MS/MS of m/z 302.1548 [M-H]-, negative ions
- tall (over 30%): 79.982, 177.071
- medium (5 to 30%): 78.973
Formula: C13H25N3O3S
Smiles: CC1CCC(NC(=O)N2CCC(CS(N)(=O)=O)CC2)C1
Instrument: Bruker timsTOF Pro 2
Collision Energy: 40 eV
Ccs: 181.0
